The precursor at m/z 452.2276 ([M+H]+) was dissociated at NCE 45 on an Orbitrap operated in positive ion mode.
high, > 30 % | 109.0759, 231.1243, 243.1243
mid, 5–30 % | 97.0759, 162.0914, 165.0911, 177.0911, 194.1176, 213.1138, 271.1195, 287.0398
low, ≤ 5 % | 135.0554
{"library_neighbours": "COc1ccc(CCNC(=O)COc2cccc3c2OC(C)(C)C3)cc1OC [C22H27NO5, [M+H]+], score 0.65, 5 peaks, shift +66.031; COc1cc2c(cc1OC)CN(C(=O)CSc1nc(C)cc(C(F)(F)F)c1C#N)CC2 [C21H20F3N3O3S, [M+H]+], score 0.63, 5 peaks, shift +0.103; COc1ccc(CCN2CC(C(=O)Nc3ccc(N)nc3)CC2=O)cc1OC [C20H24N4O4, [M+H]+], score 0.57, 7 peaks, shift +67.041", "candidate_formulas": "C24H32ClF2N3O (+0.3 ppm), C24H29N5O4 (-3.6 ppm), C18H34ClF4N3O3 (-4.8 ppm), C27H33NO3S (+4.9 ppm); 62 CHNOPSFCl formulas within 5 ppm", "formula": "C24H29N5O4", "smiles": "COc1ccc(CCNC(=O)Cn2c(-n3nc(C)cc3C)nc3c(c2=O)CCC3)cc1OC"}
